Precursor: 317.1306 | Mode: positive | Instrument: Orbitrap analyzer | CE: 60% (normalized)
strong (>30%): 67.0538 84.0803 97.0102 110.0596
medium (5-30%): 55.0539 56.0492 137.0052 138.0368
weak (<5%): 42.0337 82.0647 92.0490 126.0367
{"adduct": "[M+H]+", "neutral_mass": "316.1245", "precursor_ion": "C17H21N2O2S+", "fragments": "138.0368 C7H8NS+; 110.0596 C6H8NO+; 97.0102 C5H5S+; 84.0803 C5H10N+; 67.0538 C5H7+", "diagnostic_ions": "84.0803 = tetrahydropyridinium (piperidine type)", "formula": "C17H20N2O2S", "rdbe": "9", "groups": "amide; pyridine; piperidine; thiophene", "smiles": "Cc1cccc(OC2CCN(C(=O)Cc3cccs3)CC2)n1"}
